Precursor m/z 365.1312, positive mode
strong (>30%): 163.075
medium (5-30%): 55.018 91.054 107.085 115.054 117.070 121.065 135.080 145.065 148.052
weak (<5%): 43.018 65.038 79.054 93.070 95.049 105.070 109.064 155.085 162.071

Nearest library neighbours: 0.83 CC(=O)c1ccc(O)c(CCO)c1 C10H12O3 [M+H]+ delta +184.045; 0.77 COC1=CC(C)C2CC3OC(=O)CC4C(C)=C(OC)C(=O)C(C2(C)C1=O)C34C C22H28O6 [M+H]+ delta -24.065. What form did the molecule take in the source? [M+H]+. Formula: C18H18F2N2O4. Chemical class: Benzenoids > Benzene and substituted derivatives > Phenylacetamides. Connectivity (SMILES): CCc1c(C(=O)NNC(=O)C(O)c2cc(F)cc(F)c2)ccc(O)c1C. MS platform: Orbitrap ID-X. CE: NCE 60.
